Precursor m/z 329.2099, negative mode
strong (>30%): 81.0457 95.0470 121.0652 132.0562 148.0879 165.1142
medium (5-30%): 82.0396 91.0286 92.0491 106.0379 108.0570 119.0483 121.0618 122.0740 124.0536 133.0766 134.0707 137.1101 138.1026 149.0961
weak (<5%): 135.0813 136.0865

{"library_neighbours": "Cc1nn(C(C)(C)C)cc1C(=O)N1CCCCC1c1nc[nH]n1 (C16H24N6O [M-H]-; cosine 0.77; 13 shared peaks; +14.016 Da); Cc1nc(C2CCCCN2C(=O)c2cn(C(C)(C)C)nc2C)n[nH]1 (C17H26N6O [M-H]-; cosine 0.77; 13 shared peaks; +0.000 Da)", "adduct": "[M-H]-", "neutral_mass": "330.2168", "formula": "C17H26N6O", "rdbe": "8", "groups": "amide, piperidine, pyrazole", "smiles": "Cc1nc(C2CCCCN2C(=O)c2cnn(C(C)(C)C)c2C)n[nH]1", "instrument": "Bruker timsTOF Pro 2", "collision_energy": "60 eV", "ccs": "193.7"}
